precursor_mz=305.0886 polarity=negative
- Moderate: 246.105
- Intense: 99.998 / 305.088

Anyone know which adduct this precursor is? [M-H]-. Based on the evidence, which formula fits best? C14H15FN4OS. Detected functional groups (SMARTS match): urea, benzene ring, aryl fluoride. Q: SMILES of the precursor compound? O=C(Nc1nncs1)NC(c1ccc(F)cc1)C1CCC1. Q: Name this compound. 1-[cyclobutyl(4-fluorophenyl)methyl]-3-(1,3,4-thiadiazol-2-yl)urea. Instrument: Bruker timsTOF Pro 2. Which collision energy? 20 eV. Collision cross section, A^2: 175.1.
